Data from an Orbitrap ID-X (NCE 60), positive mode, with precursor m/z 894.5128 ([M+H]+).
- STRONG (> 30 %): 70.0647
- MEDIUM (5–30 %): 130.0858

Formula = C50H67N7O8
Fragments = 130.0858 C6H12NO2+, 70.0647 C4H8N+
Diagnostic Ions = 70.0647 = pyrrolinium (proline/pyrrolidine immonium)
Class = Carboxylic acids and derivatives / Amino acids, peptides, and analogues
Name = Ombitasvir
Smiles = COC(=O)NC(C(=O)N1CCCC1C(=O)Nc1ccc(C2CCC(c3ccc(NC(=O)C4CCCN4C(=O)C(NC(=O)OC)C(C)C)cc3)N2c2ccc(C(C)(C)C)cc2)cc1)C(C)C
